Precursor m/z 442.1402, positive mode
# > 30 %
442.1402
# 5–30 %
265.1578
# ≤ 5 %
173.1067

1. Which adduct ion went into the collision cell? [M+H]+
2. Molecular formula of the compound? C23H21F2N3O2S
3. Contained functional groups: aniline nitrogen, sulfonamide, benzene ring, imidazole, aryl fluoride
4. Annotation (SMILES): CCn1c(CCc2ccccc2NS(=O)(=O)c2cc(F)ccc2F)nc2ccccc21
5. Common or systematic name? N-{2-[2-(1-ETHYL-1H-1,3-BENZODIAZOL-2-YL)ETHYL]PHENYL}-2,5-DIFLUOROBENZENE-1-SULFONAMIDE
6. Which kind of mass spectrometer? Orbitrap ID-X
7. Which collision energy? NCE 20%
